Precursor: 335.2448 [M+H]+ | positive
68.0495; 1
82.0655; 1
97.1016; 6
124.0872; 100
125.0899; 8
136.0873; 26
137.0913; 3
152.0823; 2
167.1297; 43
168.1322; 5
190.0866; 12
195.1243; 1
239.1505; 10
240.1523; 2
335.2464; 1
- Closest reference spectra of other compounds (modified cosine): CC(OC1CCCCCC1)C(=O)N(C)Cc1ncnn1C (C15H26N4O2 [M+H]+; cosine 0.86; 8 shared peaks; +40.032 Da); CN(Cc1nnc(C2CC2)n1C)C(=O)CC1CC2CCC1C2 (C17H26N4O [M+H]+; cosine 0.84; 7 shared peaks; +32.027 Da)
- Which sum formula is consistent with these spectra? C18H30N4O2
- Assign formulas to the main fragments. 167.1297 C8H15N4+, 136.0873 C7H10N3+, 124.0872 C6H10N3+
- Mass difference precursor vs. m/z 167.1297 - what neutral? C10H16O2
- Structure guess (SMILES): CC(OC1CCCCCC1)C(=O)N(C)Cc1nnc(C2CC2)n1C
- Which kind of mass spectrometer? Bruker timsTOF Pro 2
- Energy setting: 40 eV
- CCS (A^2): 186.6
